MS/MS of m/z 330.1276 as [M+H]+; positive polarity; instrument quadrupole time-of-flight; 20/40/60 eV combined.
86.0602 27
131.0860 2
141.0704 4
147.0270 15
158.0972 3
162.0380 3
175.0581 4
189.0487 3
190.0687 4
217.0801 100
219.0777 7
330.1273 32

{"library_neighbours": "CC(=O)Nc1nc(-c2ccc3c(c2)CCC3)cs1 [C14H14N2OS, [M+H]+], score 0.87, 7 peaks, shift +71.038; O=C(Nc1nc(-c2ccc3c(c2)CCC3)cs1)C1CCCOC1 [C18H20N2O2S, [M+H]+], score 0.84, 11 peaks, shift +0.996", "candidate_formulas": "C9H21ClFN7OS (+0.7 ppm), C17H19N3O2S (+1.6 ppm), C13H19N3O7 (-6.0 ppm), C8H18F2N7O3P (+8.0 ppm), C14H21Cl2N5 (+8.9 ppm); 52 CHNOPSFCl formulas within 10 ppm", "formula": "C17H19N3O2S", "precursor_ion": "C17H20N3O2S+", "fragments": "217.0801 C12H13N2S+; 86.0602 C4H8NO+", "smiles": "O=C(Nc1nc(-c2ccc3c(c2)CCC3)cs1)C1COCCN1"}
